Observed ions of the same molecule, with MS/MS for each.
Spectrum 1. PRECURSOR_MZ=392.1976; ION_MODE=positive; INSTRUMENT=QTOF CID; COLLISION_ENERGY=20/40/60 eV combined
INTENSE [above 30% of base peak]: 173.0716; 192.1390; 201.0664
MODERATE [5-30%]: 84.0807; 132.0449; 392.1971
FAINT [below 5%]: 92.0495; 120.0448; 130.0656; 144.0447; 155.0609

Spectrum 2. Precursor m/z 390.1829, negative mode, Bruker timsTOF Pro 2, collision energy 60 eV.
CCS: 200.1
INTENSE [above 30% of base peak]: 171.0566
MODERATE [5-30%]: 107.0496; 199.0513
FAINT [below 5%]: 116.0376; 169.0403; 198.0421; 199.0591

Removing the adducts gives 391.1903 from 392.1976 as [M+H]+, 391.1902 from 390.1829 as [M-H]-.
{"formula": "C23H25N3O3", "fragments": "from the [M-H]- precursor, 199.0513 C11H7N2O2-; 171.0566 C10H7N2O-; 107.0496 C7H7O-", "smiles": "Cc1ccc(OC2CCN(C(=O)CCc3nc4ccccc4c(=O)[nH]3)CC2)cc1"}
